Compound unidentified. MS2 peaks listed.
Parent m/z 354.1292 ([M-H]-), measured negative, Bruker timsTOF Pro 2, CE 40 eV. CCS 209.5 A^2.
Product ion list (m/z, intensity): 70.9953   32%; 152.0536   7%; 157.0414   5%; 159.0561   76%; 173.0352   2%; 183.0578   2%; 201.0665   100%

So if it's [M-H]-, the molecule itself is 354.1292 + 1.0073 = 355.1365 Da.
72 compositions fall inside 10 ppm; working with C19H21N3O2S (+2.9 ppm; RDBE 11).
What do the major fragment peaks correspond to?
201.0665 C11H9N2O2-, loss of C8H11NS
159.0561 C9H7N2O-, loss of C10H13NOS
157.0414 C9H5N2O-, loss of C10H15NOS
152.0536 C8H10NS-, loss of C11H10N2O2
Fragment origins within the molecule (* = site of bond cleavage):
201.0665 *C(=O)Nc1ccc2c(c1)CCCC(=O)N2
152.0536 *c1sc(CC2CC2)nc1C
The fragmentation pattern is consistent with Cc1nc(CC2CC2)sc1C(=O)Nc1ccc2c(c1)CCCC(=O)N2, formula C19H21N3O2S.
Similar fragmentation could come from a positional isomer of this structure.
